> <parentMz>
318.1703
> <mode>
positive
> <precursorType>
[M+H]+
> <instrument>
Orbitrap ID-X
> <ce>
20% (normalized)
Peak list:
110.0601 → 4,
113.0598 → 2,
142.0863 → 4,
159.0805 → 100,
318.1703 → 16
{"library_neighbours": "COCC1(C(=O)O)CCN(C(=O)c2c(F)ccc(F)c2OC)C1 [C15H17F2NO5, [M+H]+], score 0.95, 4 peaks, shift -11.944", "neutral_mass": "317.1627", "candidate_formulas": "C10H25ClFN5O3 (+0.1 ppm), C18H23NO4 (+1.0 ppm), C16H25F2NOS (+1.7 ppm), C15H24FNO5 (-2.6 ppm), C13H24ClN5O2 (+3.7 ppm); 13 CHNOPSFCl formulas within 5 ppm", "formula": "C18H23NO4", "smiles": "COCC1(C(=O)O)CCN(C(=O)c2ccc3c(c2)CCCC3)C1"}
